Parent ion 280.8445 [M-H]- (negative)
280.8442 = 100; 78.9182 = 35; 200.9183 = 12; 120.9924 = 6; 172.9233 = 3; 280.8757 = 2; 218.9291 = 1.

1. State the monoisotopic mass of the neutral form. 281.8527
2. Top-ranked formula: C6H4Br2O3
3. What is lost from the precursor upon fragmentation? BrH (hydrogen bromide) to 200.9183
4. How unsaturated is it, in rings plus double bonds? 4
5. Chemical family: Benzenoids / Phenols
6. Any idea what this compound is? 2,4-dibromobenzene-1,3,5-triol
7. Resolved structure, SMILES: Oc1cc(O)c(Br)c(O)c1Br
8. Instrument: Orbitrap ID-X
9. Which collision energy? NCE 20%
